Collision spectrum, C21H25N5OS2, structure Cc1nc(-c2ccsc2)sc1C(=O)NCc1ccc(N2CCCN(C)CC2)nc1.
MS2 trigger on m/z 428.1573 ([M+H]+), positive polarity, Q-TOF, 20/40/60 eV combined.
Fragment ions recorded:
371.101;1.000[C18H19N4OS2+] 428.159;0.763[C21H26N5OS2+] 372.101;0.330 225.018;0.159 359.091;0.104 207.991;0.103 343.066;0.101 204.151;0.087[C12H18N3+] 237.014;0.071[C10H9N2OS2+] 179.997;0.069 344.084;0.023
CCS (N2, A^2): 210.6
